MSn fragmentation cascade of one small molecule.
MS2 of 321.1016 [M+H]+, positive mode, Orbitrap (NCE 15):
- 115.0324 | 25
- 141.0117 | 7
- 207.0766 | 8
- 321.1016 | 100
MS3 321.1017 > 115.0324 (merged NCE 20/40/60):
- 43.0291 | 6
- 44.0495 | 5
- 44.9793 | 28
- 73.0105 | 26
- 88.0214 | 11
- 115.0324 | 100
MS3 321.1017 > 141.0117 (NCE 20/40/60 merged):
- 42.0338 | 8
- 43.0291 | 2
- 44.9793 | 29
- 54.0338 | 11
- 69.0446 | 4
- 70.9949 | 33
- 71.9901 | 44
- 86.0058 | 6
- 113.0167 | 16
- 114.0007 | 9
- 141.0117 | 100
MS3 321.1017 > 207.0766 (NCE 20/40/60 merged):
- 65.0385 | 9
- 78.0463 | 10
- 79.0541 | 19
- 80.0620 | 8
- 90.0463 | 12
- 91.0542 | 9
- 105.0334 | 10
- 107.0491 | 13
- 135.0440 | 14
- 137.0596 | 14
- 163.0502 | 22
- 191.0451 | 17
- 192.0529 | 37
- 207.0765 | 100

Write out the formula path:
C14H17N4O3S+ -(C10H10N2O3)-> C4H7N2S+
C14H17N4O3S+ -(C9H12N2O2)-> C5H5N2OS+
C14H17N4O3S+ -(C4H6N2S)-> C10H11N2O3+
Question: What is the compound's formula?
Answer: C14H16N4O3S
Question: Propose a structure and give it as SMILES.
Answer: COc1cccc(C=NNC(=O)c2sc(N)nc2C)c1OC
